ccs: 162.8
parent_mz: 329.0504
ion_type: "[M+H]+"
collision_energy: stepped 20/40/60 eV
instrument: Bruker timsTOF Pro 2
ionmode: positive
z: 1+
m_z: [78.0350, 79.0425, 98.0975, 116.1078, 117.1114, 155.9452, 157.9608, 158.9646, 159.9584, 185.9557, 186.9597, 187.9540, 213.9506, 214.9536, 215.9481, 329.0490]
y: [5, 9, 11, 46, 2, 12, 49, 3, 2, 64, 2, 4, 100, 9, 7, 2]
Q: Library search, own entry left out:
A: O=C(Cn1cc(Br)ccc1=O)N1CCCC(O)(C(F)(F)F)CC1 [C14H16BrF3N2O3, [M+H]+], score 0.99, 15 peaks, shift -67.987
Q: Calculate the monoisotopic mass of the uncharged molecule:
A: 328.0423
Q: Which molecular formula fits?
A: C13H17BrN2O3
Q: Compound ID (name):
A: 5-bromo-1-[2-(4-hydroxyazepan-1-yl)-2-oxoethyl]-1,2-dihydropyridin-2-one
Q: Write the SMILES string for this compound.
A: O=C(Cn1cc(Br)ccc1=O)N1CCCC(O)CC1
